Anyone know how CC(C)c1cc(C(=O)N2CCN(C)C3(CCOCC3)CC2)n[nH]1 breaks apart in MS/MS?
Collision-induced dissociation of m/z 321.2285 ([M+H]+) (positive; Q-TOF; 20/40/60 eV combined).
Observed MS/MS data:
strong (>30%): 137.0719 [C7H9N2O+] 180.1139 [C9H14N3O+] 194.1298 [C10H16N3O+] 321.2292 [C17H29N4O2+]
medium (5-30%): 136.0876 [C7H10N3+] 178.0984 [C9H12N3O+] 211.1559 [C10H19N4O+] 223.1561 [C11H19N4O+] 290.1876 [C16H24N3O2+]
weak (<5%): 81.0703 [C6H9+] 122.0479 [C6H6N2O+] 179.1053
